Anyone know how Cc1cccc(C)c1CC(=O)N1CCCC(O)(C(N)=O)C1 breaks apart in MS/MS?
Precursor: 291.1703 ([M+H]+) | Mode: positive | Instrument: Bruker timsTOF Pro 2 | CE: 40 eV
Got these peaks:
strong (>30%): 100.076 [C5H10NO+] 119.086 [C9H11+]
medium (5-30%): 91.055 [C7H7+] 145.098 [C6H13N2O2+]
weak (<5%): 84.081 [C5H10N+] 110.061 [C6H8NO+] 116.071 [C5H10NO2+] 117.071 [C9H9+] 127.088 [C6H11N2O+]
CCS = 165.2
